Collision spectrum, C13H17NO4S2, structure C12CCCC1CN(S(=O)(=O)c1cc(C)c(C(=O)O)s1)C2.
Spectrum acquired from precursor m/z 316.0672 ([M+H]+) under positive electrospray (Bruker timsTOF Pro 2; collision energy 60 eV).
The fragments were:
#M/Z	I(rel)	annotation
67.054	4	C5H7+
68.980	18
70.064	8	C4H8N+
70.997	7
77.040	4	C6H5+
79.055	15	C6H7+
81.071	14	C6H9+
82.063	3	C5H8N+
85.011	7	C4H5S+
91.056	4
93.071	18	C7H9+
94.996	100	C5H3S+
110.097	91	C7H12N+
111.105	5	C7H13N+
113.006	10	C5H5OS+
156.997	4
CCS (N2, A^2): 167.4
